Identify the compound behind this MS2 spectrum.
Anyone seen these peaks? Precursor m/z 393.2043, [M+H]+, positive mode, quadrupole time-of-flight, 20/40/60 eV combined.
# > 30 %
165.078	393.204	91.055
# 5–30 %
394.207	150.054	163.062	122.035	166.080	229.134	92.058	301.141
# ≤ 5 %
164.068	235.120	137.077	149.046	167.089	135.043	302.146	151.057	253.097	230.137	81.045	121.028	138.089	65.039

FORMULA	C21H24N6O2
SMILES	CN(C)c1ncc(NC(=O)C2CCOC2c2cnn(Cc3ccccc3)c2)cn1
